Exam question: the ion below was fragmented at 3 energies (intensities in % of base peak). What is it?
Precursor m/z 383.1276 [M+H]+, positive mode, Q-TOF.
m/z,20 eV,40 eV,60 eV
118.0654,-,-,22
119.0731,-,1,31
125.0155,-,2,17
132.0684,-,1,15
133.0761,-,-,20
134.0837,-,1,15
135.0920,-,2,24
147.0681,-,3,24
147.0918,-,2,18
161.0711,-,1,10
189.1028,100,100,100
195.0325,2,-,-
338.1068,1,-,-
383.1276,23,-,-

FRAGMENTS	189.1028 C11H13N2O+; 147.0918 C9H11N2+; 135.0920 C8H11N2+; 134.0837 C8H10N2+; 133.0761 C8H9N2+; 132.0684 C8H8N2+; 125.0155 C7H6Cl+; 119.0731 C8H9N+
FORMULA	C20H19ClN4O2
SMILES	CC(Nc1ccc2c(c1)NC(=O)CC2)c1nc(Cc2ccc(Cl)cc2)no1
